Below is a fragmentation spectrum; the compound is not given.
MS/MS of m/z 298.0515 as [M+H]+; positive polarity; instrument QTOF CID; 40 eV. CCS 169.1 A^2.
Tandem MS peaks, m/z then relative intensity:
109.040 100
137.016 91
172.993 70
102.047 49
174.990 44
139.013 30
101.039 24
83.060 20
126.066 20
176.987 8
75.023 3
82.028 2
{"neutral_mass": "297.0436", "formula": "C13H13Cl2N3O", "rdbe": "8", "smiles": "CC(NC(=O)c1cnn(C)c1)c1ccc(Cl)c(Cl)c1"}
